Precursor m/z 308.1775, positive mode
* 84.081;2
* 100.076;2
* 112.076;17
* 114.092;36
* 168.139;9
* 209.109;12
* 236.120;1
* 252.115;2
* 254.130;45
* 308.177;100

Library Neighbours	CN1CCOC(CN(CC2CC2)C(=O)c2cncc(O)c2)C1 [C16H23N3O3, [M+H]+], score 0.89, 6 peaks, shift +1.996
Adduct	[M+H]+
Neutral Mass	307.1696
Formula	C16H22FN3O2
Diagnostic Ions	100.076 = methylene-morpholinium
Groups	amide; tertiary amine; pyridine; morpholine; aryl fluoride
Smiles	CN1CCOC(CN(CC2CC2)C(=O)c2ccncc2F)C1
Name	N-(cyclopropylmethyl)-3-fluoro-N-[(4-methylmorpholin-2-yl)methyl]pyridine-4-carboxamide
Instrument	Bruker timsTOF Pro 2
Collision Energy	20 eV
Ccs	177.0
